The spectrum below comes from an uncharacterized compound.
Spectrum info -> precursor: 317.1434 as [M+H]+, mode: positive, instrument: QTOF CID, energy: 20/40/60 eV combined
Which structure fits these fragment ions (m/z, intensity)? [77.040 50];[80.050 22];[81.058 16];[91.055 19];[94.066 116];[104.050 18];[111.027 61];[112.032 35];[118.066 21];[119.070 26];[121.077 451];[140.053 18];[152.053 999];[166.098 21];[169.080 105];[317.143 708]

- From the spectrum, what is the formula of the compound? C16H20N4OS
- Annotation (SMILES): O=C(NCc1nc2c(s1)CCCC2)C1CCc2cn[nH]c2C1
- Exam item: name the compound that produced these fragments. N-[(4,5,6,7-tetrahydro-1,3-benzothiazol-2-yl)methyl]-4,5,6,7-tetrahydro-1H-indazole-6-carboxamide
